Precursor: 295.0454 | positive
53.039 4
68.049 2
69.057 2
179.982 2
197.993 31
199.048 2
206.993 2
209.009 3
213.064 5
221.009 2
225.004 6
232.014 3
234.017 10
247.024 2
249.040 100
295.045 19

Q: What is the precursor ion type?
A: [M+H]+
Q: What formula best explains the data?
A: C11H10ClF3N2O2
Q: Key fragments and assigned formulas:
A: 249.040 C10H9ClF3N2+, 234.017 C9H6ClF3N2+, 232.014 C10H6ClF3N+, 225.004 C7H5ClF3N2O+, 213.064 C10H8F3N2+, 53.039 C4H5+
Q: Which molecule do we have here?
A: 1-[3-chloro-5-(trifluoromethyl)pyridin-2-yl]-pyrrolidine-2-carboxylic acid
Q: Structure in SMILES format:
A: O=C(O)C1CCCN1c1ncc(C(F)(F)F)cc1Cl
Q: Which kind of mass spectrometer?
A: Orbitrap ID-X, MSn scans merged into one pseudo-MS2
Q: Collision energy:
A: stepped or merged NCE 20/30/40/60
